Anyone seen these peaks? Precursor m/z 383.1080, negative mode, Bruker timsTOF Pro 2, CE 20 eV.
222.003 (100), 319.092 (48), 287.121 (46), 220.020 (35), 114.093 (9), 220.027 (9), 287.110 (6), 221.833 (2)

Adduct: [M+HCOO]-. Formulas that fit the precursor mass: C16H19FN2O3S (-0.7 ppm), C19H18N2O2S (+2.7 ppm), C9H19FN8OS2 (-2.8 ppm), C11H19F5N2O2S (+3.1 ppm), C17H17F3N2S (+9.9 ppm); 81 CHNOPSFCl formulas within 10 ppm. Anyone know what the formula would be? C16H19FN2O3S. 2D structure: CC(C)CNC(=O)CS(=O)Cc1coc(-c2cccc(F)c2)n1.
